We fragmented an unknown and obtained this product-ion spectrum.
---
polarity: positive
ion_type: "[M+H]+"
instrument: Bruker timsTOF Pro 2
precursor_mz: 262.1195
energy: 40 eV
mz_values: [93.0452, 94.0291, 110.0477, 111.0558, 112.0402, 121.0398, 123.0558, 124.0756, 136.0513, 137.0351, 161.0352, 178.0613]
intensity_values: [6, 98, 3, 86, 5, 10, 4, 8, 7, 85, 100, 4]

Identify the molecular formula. C13H15N3O3. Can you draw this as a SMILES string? CCC(C)c1cc(C(=O)Nc2ncccc2O)on1.
